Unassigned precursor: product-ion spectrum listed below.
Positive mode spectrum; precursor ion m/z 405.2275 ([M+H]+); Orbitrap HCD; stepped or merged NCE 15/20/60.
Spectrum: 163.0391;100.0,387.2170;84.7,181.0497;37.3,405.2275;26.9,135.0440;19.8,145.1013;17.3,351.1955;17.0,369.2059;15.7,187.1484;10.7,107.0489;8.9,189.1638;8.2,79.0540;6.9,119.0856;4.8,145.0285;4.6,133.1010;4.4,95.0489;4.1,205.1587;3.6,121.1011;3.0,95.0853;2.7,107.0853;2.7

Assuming [M+H]+, what neutral mass results? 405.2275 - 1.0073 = 404.2202 Da.
41 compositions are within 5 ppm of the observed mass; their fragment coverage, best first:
C23H32O6 +0.8 ppm, 91%
C11H33ClN10O2S +1.2 ppm, 68%
C16H32N6O4S -0.9 ppm, 66%
C21H34F2O3S +1.4 ppm, 66%
The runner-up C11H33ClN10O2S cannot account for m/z 187.1484, which C23H32O6 explains as C14H19+.
Fragment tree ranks C23H32O6 first (+0.8 ppm, RDBE 8).
Fragment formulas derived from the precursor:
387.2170 C23H31O5+, loss of water (H2O)
181.0497 C9H9O4+, loss of C14H24O2
163.0391 C9H7O3+, loss of C14H26O3
145.1013 C11H13+, loss of C12H20O6
135.0440 C8H7O2+, loss of C15H26O4
Compound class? Organoheterocyclic compounds / Benzofurans
Natural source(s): Stachybotrys chartarum
Answer: Mer NF5003B; C23H32O6; CC1CCC2C(C)(C)C(O)C(O)CC2(C)C12Cc1c(O)cc(CO)c(C=O)c1O2
